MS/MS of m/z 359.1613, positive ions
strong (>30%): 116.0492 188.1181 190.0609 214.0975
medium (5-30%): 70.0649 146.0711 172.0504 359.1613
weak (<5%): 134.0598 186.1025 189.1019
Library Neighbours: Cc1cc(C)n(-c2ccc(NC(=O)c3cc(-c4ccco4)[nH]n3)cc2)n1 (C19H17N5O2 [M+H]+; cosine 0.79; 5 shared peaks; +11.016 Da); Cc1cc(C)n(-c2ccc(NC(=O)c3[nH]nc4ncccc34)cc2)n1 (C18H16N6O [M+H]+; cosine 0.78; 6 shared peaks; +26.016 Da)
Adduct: [M+H]+
Neutral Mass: 358.1542
Formula: C20H18N6O
Fragments: 214.0975 C12H12N3O+, 188.1181 C11H14N3+, 172.0504 C9H6N3O+, 146.0711 C8H8N3+
Smiles: Cc1ncn(-c2ccc(NC(=O)c3cc(-c4ccccn4)n[nH]3)cc2)c1C
Instrument: Orbitrap ID-X
Collision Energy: 45% (normalized)
